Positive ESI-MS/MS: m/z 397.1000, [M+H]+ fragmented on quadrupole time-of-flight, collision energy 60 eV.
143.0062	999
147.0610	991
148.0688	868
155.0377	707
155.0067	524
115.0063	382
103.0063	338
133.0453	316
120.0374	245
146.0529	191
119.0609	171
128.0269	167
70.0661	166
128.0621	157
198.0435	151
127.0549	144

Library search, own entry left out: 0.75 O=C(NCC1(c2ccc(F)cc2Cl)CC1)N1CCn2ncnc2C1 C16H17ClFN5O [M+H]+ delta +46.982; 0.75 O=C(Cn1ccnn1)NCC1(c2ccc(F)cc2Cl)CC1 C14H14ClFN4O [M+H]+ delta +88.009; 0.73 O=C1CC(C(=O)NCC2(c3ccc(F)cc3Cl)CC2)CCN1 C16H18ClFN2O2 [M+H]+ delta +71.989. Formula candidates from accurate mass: C18H19Cl2FN4O (+1.8 ppm), C15H25ClN2O4S2 (-4.3 ppm), C17H23Cl2FO5 (+5.2 ppm), C20H17F4O2P (+6.3 ppm), C24H16ClF3 (+8.7 ppm); 210 CHNOPSFCl formulas within 10 ppm. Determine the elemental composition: C18H19Cl2FN4O. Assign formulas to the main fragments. 148.0688 C10H9F+, 147.0610 C10H8F+, 143.0062 C7H5ClF+. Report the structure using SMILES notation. O=C(NCC1(c2ccc(F)cc2Cl)CC1)N1CCC(n2cc(Cl)cn2)C1.
